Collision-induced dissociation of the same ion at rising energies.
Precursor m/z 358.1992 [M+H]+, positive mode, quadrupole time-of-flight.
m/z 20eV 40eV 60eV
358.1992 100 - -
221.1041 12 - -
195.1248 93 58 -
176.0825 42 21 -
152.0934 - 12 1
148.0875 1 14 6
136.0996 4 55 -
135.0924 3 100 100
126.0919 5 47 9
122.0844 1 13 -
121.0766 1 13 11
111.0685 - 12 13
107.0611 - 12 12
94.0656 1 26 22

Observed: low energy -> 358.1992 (C17H24N7O2+) base peak; high energy -> 135.0924 (C8H11N2+) base peak.
fragments: 195.1248 C9H15N4O+, 176.0825 C9H10N3O+, 148.0875 C8H10N3+, 136.0996 C8H12N2+, 135.0924 C8H11N2+, 122.0844 C7H10N2+, 121.0766 C7H9N2+, 107.0611 C6H7N2+
formula: C17H23N7O2
smiles: COC1CN(Cc2cc(-c3cnn(C)c3C)no2)CC1c1cn(C)nn1
